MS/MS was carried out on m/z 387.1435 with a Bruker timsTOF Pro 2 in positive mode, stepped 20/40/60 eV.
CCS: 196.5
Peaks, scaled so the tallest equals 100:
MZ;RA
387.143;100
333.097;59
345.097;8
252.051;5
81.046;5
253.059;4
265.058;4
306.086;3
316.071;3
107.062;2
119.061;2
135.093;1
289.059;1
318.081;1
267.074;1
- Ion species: [M+H]+
- Elemental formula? C20H17F3N4O
- Which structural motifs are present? benzene ring, pyrazole, pyrimidine, trifluoromethyl
- In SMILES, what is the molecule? O=c1c2ccc(C(F)(F)F)cc2nc2n1CCC2=Cc1ccnn1C1CCC1
- Name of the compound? 3-[(1-cyclobutyl-1H-pyrazol-5-yl)methylidene]-6-(trifluoromethyl)-1H,2H,3H,9H-pyrrolo[2,1-b]quinazolin-9-one
